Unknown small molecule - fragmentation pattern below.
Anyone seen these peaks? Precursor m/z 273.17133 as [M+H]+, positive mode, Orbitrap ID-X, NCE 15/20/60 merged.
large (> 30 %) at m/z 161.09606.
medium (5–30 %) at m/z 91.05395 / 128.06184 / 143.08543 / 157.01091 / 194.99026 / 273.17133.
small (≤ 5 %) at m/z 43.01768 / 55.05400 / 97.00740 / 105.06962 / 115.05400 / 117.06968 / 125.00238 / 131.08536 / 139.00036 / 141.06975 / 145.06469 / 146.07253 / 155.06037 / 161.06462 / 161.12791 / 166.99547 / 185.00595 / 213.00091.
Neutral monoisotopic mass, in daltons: 272.1637. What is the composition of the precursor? C15H21N4O+. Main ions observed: 161.09606 C11H13O+; 143.08543 C11H11+; 128.06184 C10H8+. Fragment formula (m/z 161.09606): C11H13O+. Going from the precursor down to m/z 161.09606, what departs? C4H8N4. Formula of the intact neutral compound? C15H20N4O. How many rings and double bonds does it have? 8. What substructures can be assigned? amide, benzene ring. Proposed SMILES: CN(Cc1ncn[nH]1)C(=O)c1ccccc1C(C)(C)C.
